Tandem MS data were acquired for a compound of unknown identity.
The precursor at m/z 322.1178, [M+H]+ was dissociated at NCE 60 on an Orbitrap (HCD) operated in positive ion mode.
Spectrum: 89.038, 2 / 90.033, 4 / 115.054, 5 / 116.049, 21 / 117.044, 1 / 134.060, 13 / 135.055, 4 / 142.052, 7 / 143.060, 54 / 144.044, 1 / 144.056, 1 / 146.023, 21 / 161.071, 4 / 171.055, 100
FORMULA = C18H15N3O3
RDBE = 13
NAME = methyl 2-[4-(1H-pyrazol-1-yl)benzamido]benzoate
SMILES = COC(=O)c1ccccc1NC(=O)c1ccc(-n2cccn2)cc1
